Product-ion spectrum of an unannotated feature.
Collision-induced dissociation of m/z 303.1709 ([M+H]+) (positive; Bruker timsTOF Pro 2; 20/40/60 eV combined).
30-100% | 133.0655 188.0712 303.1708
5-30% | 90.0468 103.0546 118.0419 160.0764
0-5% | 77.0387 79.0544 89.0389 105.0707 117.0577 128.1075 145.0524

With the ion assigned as [M+H]+, the free molecule has mass 303.1709 - 1.0073 = 302.1636.
Candidate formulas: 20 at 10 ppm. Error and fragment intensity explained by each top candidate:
C10H22N8OS -0.3 ppm, 92%
C17H22N2O3 +1.9 ppm, 100%
C10H19FN8O2 +7.0 ppm, 93%
Most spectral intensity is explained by C17H22N2O3; it sits at +1.9 ppm with RDBE 8.
Proposed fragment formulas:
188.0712 C11H10NO2+, loss of C6H13NO
160.0764 C10H10NO+, loss of C7H13NO2
90.0468 C7H6+, loss of C10H17N2O3
79.0544 C6H7+, loss of C11H16N2O3
77.0387 C6H5+, loss of C11H18N2O3; phenyl
Candidate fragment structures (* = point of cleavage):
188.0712 *Cc1coc(-c2ccc(OC)cc2)n1
160.0764 *Cc1coc(-c2ccc(*)cc2)n1
79.0544 *c1ccc(*)cc1
77.0387 *c1ccc(*)cc1
The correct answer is (1-{[2-(4-methoxyphenyl)-1,3-oxazol-4-yl]methyl}piperidin-4-yl)methanol, C17H22N2O3, SMILES COc1ccc(-c2nc(CN3CCC(CO)CC3)co2)cc1.
